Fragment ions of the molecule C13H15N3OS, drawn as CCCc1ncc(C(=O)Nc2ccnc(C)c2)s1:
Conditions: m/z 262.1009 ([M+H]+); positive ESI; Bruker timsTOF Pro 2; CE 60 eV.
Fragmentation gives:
80.050[3] 82.066[7] 83.991[60] 92.050[3] 94.030[3] 109.052[3] 109.077[15] 110.061[28] 126.038[100] 135.056[5]
CCS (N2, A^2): 166.5
